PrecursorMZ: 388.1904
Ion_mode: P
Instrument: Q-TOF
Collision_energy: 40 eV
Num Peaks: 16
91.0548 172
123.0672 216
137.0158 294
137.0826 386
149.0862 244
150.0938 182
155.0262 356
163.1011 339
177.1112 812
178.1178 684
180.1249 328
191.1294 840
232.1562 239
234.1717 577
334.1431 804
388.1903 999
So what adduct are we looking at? [M+H]+
Empirical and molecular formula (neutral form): C20H26ClN5O
Predicted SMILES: OCC(c1ccc(Cl)cc1)N1CCN(c2cc(NCC3CC3)ncn2)CC1
